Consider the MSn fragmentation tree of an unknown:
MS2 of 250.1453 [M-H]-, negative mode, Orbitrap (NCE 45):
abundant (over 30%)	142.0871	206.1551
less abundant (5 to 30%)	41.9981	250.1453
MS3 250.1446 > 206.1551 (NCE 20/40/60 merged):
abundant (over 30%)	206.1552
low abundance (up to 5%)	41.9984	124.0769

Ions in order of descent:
C14H20NO3- -(CO2)-> C13H20NO-
Give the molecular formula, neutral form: C14H21NO3
Candidate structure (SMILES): CC1(C(=O)O)CCCN(C(=O)C2CC=CCC2)C1
